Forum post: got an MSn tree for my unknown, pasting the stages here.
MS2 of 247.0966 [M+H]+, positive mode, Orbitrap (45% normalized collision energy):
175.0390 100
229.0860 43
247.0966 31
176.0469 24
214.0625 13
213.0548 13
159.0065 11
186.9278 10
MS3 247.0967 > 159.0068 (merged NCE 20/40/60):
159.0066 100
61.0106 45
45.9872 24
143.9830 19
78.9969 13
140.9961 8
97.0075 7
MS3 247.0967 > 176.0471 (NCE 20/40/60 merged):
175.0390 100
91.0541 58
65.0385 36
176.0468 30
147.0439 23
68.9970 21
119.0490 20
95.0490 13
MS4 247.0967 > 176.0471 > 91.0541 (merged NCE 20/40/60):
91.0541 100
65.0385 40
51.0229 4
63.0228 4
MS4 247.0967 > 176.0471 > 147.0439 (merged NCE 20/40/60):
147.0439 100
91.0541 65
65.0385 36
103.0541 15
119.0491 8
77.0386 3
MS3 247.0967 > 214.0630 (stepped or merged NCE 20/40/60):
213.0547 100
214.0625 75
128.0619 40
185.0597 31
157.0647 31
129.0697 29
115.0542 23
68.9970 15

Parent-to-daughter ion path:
C14H15O4+ -(C5H12O)-> C9H3O3+
C14H15O4+ -(C4H7O)-> C10H8O3+ -(CHO)-> C9H7O2+
C14H15O4+ -(CH5O)-> C13H10O3+
Formula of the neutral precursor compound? C14H14O4. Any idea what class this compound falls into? Furanocoumarins. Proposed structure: CC(C)(O)C1Cc2cc3ccc(=O)oc3cc2O1. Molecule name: Nodakenetin.
